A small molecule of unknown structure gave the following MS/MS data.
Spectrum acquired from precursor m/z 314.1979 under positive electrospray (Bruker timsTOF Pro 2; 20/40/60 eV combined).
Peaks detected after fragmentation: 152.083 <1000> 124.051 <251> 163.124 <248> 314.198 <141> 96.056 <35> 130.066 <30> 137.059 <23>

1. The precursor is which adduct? [M+H]+
2. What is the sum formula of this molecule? C17H23N5O
3. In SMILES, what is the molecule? CCc1cc(NC(=O)N2CCC(c3ccncc3)CC2)n(C)n1
